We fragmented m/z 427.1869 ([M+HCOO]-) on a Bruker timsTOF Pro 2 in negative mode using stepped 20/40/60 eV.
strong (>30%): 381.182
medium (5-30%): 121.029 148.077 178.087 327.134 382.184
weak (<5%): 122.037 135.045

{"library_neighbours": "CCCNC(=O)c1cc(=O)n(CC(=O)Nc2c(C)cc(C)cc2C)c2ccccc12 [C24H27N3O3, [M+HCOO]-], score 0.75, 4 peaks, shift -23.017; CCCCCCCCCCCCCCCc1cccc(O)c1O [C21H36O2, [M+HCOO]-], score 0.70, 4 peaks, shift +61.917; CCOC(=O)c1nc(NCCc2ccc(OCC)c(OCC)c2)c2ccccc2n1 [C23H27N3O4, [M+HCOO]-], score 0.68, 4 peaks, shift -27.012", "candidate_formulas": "C22H26N2O4 (-1.5 ppm), C10H23F5N8O2 (+6.0 ppm), C16H28F2N2O6 (-7.4 ppm), C23H24F2N2O (+7.9 ppm); 71 CHNOPSFCl formulas within 10 ppm", "formula": "C22H26N2O4", "neutral_losses": "CH2O2 (formic acid from the adduct) to 381.182", "smiles": "O=C(NCc1ccccc1OC1CCC1)N1CCOC(c2cccc(O)c2)C1"}
